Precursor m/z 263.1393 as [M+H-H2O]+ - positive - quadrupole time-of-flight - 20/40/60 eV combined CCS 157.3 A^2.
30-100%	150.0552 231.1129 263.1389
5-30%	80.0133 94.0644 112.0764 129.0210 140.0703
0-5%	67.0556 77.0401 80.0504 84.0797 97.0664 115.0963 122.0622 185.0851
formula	C14H20N2O4
smiles	COC1CC(CO)N(C(=O)c2onc3c2CCCC3)C1
